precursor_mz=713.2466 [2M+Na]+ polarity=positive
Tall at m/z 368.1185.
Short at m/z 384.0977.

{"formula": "C18H17F2N3O2", "instrument": "Bruker timsTOF Pro 2", "collision_energy": "20 eV", "ccs": "249.8"}
